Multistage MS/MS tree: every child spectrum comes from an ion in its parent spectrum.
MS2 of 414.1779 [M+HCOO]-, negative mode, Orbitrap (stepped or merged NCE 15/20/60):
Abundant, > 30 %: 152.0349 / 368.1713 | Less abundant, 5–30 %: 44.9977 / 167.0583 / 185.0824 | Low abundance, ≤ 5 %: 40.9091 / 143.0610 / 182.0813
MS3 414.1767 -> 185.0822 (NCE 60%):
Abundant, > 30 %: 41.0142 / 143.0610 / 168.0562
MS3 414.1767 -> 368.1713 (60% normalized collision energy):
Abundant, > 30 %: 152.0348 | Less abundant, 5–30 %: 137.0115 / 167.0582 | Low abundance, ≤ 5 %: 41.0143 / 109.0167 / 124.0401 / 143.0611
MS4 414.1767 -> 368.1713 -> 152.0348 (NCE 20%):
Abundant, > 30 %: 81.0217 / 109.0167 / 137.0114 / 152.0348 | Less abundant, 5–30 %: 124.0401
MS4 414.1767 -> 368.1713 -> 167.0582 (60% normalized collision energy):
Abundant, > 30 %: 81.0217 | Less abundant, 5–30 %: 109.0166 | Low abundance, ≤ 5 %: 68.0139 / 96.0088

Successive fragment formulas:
C20H24N5O5- -(CH2O2)-> C19H22N5O3-
formula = C19H23N5O3
smiles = c1(NCc2ccc3nc(N)nc(N)c3c2C)cc(OC)c(OC)c(OC)c1
name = trimetrexate
